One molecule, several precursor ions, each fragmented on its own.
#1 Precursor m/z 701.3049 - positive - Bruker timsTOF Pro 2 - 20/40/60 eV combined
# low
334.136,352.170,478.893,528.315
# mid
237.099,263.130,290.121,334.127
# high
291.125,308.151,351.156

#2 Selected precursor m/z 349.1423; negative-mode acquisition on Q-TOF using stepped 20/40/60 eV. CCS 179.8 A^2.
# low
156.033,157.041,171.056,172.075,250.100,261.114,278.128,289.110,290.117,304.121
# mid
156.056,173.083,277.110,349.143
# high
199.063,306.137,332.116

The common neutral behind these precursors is 350.1488 from 701.3049 as [2M+H]+; 350.1496 from 349.1423 as [M-H]-.
Question: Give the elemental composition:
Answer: C18H18N6O2
Question: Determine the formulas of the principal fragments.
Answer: from the [2M+H]+ precursor, 351.156 C18H19N6O2+; 308.151 C17H18N5O+; 291.125 C17H15N4O+; 263.130 C16H15N4+
Question: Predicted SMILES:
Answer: Cc1nc(-c2cccc(NC(=O)c3ccc(CNC(N)=O)cc3)c2)n[nH]1
